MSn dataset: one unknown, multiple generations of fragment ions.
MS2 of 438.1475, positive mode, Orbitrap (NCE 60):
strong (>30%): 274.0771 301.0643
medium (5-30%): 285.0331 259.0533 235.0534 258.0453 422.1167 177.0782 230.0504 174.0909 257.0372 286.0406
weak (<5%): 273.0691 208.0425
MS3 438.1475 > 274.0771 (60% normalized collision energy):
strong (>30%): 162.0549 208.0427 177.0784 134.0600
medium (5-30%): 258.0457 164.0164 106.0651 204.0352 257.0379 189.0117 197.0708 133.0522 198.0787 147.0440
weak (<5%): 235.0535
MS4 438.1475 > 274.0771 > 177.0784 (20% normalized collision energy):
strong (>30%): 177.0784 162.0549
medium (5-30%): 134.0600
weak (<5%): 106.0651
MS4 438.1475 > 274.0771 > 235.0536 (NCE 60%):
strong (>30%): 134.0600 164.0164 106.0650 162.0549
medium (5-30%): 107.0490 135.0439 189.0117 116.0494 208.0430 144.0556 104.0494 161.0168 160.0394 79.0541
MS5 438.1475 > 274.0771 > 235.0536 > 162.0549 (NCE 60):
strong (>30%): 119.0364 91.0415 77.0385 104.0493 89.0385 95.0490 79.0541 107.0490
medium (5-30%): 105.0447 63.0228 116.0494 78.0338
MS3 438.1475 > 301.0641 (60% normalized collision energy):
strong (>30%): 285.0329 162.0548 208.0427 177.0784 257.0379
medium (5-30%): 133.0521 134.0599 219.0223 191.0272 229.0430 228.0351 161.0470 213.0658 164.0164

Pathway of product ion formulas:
C23H24N3O4S+ -(C9H10NO2)-> C14H14N2O2S+ -(C4H3NS)-> C10H11NO2+
C23H24N3O4S+ -(C9H10NO2)-> C14H14N2O2S+ -(C3H3)-> C11H11N2O2S+ -(C2H3NS)-> C9H8NO2+
C23H24N3O4S+ -(C8H11NO)-> C15H13N2O3S+
Adduct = [M+H]+
Formula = C23H23N3O4S
Name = 2-[6-(3,4-DIMETHOXYPHENYL)IMIDAZO[2,1-B][1,3]THIAZOL-3-YL]-N-(2-ETHOXYPHENYL)ACETAMIDE
Smiles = CCOc1ccccc1NC(=O)Cc1csc2nc(-c3ccc(OC)c(OC)c3)cn12
